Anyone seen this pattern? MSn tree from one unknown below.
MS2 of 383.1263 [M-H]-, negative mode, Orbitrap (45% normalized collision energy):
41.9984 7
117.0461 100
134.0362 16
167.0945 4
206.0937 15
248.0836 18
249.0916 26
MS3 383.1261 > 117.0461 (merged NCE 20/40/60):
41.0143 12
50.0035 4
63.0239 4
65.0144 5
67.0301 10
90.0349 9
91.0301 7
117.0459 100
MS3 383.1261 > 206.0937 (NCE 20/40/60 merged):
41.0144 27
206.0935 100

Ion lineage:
C21H15N6O2- -(C14H10N4O2)-> C7H5N2-
FORMULA: C21H16N6O2
SMILES: c12ccc(C(=O)Nc3cccc(Cn4nc5ccccn5c4=O)c3)cn1cnc2
